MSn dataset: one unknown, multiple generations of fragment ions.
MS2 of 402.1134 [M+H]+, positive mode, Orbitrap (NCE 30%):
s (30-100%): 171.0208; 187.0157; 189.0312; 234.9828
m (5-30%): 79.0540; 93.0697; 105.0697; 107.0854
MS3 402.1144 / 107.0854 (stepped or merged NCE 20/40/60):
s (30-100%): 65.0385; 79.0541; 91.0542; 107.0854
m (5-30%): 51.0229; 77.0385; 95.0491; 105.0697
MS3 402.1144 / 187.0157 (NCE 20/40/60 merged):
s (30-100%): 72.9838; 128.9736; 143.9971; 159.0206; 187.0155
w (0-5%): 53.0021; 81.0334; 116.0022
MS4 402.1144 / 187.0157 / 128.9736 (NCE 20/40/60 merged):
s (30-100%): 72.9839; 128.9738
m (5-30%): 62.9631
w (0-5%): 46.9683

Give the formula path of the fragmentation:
C18H25ClNO5S+, minus C10H14ClNO5S gives C8H11+
FORMULA	C18H24ClNO5S
SMILES	COc1cc(Cl)c(S(=O)(=O)N2CC3(CCOCC3)C2C2CC2)cc1OC
